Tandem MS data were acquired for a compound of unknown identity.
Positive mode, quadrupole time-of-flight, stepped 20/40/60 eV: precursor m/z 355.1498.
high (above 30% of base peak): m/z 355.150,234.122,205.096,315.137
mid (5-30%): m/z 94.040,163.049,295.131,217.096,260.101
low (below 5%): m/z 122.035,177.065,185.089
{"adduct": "[M+H]+", "formula": "C15H17F3N6O", "name": "3-{3-[1-methyl-4-(trifluoromethyl)-1H-imidazol-2-yl]piperidine-1-carbonyl}pyrazin-2-amine", "smiles": "Cn1cc(C(F)(F)F)nc1C1CCCN(C(=O)c2nccnc2N)C1"}
